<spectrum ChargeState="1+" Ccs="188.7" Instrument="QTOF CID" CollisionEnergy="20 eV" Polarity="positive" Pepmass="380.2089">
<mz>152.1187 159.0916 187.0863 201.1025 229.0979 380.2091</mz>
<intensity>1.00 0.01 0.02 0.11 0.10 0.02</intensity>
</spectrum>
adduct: [M+H]+
candidate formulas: C21H25N5O2 (+2.1 ppm), C18H29ClF3N3 (+3.7 ppm), C18H35ClNO3P (-7.1 ppm), C18H26F5N3 (-8.1 ppm), C13H26FN7O5 (+9.7 ppm); 43 CHNOPSFCl formulas within 10 ppm
formula: C21H25N5O2
precursor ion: C21H26N5O2+
fragments: 229.0979 C13H13N2O2+, 201.1025 C12H13N2O+, 152.1187 C8H14N3+
smiles: CC(=O)NC(Cc1c[nH]c2ccccc12)C(=O)N1CCC(c2ccn[nH]2)CC1
